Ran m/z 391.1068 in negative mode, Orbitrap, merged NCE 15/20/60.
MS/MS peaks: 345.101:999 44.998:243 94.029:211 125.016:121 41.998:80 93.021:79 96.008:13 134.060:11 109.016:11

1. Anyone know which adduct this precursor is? [M+HCOO]-
2. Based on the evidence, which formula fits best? C18H19ClN2O3
3. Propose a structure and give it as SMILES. O=C(NCCc1ccc(Cl)cc1)c1ccnc(OC2CCOC2)c1
